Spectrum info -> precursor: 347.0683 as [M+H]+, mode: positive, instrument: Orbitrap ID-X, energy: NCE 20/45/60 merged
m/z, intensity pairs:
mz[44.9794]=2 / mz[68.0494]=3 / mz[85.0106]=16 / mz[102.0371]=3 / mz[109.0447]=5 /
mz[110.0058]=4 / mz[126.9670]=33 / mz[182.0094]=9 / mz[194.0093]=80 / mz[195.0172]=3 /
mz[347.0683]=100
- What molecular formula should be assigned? C17H15FN2OS2
- Can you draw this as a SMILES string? c1(-c2nc(C)c(CNC(=O)Cc3ccccc3F)s2)cccs1
